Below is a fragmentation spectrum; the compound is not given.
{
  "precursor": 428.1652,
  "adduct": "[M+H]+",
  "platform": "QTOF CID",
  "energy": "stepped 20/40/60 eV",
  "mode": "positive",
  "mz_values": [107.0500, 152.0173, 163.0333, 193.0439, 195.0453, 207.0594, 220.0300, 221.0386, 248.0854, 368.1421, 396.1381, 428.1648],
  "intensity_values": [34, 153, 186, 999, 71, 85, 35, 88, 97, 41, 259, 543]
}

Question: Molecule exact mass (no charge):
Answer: 427.1566
Question: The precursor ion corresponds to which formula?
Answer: C22H26N3O4S+
Question: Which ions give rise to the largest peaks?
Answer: 396.1381 C21H22N3O3S+; 193.0439 C9H9N2OS+; 163.0333 C8H7N2S+
Question: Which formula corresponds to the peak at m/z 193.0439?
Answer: C9H9N2OS+
Question: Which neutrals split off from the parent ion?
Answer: CH4O (methanol) to 396.1381
Question: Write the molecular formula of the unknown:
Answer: C22H25N3O4S
Question: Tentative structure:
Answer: COCc1nc(OC)c2c(C)c(C(=O)N3CCC(c4ccc(O)cc4)CC3)sc2n1
Question: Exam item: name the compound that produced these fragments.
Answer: 4-{1-[4-methoxy-2-(methoxymethyl)-5-methylthieno[2,3-d]pyrimidine-6-carbonyl]piperidin-4-yl}phenol
